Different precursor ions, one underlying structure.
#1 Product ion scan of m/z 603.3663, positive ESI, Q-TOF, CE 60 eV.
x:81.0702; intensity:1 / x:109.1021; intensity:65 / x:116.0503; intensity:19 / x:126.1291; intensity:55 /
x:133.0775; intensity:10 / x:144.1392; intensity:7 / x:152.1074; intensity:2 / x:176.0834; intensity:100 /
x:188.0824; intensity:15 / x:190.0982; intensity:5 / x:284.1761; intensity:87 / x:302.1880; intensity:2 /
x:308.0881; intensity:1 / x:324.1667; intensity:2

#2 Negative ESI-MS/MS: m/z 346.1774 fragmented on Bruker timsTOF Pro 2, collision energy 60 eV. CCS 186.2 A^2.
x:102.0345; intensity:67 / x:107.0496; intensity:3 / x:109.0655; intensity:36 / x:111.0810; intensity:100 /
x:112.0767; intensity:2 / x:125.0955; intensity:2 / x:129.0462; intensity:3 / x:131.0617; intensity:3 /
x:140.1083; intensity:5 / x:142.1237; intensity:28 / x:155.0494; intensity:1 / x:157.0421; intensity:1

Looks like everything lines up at 301.1795 from 603.3663 as [2M+H]+; 301.1792 from 346.1774 as [M+HCOO]- neutral.
FORMULA	C17H23N3O2
FRAGMENTS	from the [M+HCOO]- precursor, 142.1237 C8H16NO-, 140.1083 C8H14NO-, 111.0810 C7H11O-, 109.0655 C7H9O-, 102.0345 C7H4N-
SMILES	C1CCC(C)(CNC(=O)NCc2cccc(C#N)c2)C(O)C1
